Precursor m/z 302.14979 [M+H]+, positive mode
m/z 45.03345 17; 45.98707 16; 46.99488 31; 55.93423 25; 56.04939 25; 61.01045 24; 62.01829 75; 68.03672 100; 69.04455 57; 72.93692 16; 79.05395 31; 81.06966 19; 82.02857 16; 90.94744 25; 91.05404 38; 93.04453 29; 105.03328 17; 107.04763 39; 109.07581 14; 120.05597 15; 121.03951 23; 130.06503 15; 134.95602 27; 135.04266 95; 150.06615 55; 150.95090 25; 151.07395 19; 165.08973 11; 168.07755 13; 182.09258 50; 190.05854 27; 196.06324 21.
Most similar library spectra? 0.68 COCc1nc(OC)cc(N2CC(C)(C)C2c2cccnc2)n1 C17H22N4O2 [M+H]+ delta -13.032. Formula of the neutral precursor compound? C16H19N3O3. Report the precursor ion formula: C16H20N3O3+. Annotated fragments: 182.09258 C8H12N3O2+; 150.06615 C7H8N3O+; 135.04266 C6H5N3O+; 107.04763 C5H5N3+; 91.05404 C7H7+. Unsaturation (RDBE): 9. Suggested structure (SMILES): COCc1nc(OC)cc(N2CC(O)(c3ccccc3)C2)n1. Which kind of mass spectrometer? Orbitrap ID-X. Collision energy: NCE 60.
